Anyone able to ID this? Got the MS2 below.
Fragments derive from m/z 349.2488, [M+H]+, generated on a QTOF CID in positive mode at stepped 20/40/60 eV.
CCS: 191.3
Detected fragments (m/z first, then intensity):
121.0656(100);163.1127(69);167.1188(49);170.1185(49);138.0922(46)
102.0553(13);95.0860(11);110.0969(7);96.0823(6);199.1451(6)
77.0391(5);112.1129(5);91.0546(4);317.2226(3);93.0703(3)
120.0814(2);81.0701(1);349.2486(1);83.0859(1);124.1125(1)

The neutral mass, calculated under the [M+H]+ assumption, is 349.2488 - 1.0073 = 348.2415 Da.
Candidate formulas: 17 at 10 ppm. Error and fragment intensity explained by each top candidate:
C20H32N2O3 +0.7 ppm, 97%
C14H33N6O2P +3.6 ppm, 51%
C16H28N8O +8.4 ppm, 80%
The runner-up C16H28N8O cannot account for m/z 170.1185, which C20H32N2O3 explains as C9H16NO2+.
Record: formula C20H32N2O3; mass accuracy +0.7 ppm; RDBE 6; chosen by fragment support.
Consistent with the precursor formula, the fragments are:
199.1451 C10H19N2O2+, loss of C10H14O
170.1185 C9H16NO2+, loss of C11H17NO
167.1188 C9H15N2O+, loss of C11H18O2
163.1127 C11H15O+, loss of C9H18N2O2
138.0922 C8H12NO+, loss of C12H21NO2
121.0656 C8H9O+, loss of C12H24N2O2
110.0969 C7H12N+, loss of C13H21NO3
96.0823 C6H10N+, loss of C14H23NO3
95.0860 C7H11+, loss of C13H22N2O3
Annotated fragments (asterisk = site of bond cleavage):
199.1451 *CNC(=O)N1CCCC(C)(OC)CC1
170.1185 *C(=O)N1CCCC(C)(OC)CC1
167.1188 *CNC(=O)N1CCCC(*)(C)CC1
163.1127 *Cc1ccc(OCCC)cc1C
The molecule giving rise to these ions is C1(C)(OC)CCCN(C(=O)NCc2ccc(OCCC)cc2C)CC1 (C20H32N2O3).
